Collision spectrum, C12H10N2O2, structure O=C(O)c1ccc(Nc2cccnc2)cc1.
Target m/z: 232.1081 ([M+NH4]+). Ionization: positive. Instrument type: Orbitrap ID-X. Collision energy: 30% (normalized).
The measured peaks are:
67.018,5 87.044,11 146.071,91 171.091,40[C11H11N2+] 214.098,43 232.108,100
